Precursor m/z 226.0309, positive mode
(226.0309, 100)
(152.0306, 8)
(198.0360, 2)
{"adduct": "[M+H]+", "formula": "C10H5F2NO3", "fragments": "152.0306 C8H4F2N+", "smiles": "O=C(O)c1coc(-c2c(F)cccc2F)n1", "instrument": "Orbitrap ID-X", "collision_energy": "NCE 20"}
